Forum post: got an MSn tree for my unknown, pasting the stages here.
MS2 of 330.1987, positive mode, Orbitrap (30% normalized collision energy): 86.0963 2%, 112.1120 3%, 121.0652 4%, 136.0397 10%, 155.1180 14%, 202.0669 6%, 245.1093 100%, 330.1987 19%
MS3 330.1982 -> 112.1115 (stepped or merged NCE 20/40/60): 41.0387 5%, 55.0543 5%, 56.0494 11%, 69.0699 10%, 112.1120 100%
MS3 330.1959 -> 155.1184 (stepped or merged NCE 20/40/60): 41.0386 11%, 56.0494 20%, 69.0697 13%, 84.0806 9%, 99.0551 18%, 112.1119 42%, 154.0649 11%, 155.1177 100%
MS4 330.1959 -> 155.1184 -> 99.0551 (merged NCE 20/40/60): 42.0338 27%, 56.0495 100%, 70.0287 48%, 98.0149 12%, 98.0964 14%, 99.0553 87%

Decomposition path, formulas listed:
C19H25FN3O+ -(C12H11FN2O)-> C7H14N+
C19H25FN3O+ -(C11H10FN)-> C8H15N2O+ -(C4H8)-> C4H7N2O+
Question: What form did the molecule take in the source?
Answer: [M+H]+
Question: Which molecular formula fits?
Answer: C19H24FN3O
Question: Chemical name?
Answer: 4-(4-FLUOROPHENYL)-1-METHYL-N-[2-(PIPERIDIN-1-YL)ETHYL]-1H-PYRROLE-2-CARBOXAMIDE
Question: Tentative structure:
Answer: Cn1cc(-c2ccc(F)cc2)cc1C(=O)NCCN1CCCCC1
